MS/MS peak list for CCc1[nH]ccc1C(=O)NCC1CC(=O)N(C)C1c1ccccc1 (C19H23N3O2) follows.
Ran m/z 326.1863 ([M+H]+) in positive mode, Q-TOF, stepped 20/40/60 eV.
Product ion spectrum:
122.0604	100
94.0653	11
107.0368	6
79.0415	5
Ion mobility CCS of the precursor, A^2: 179.9
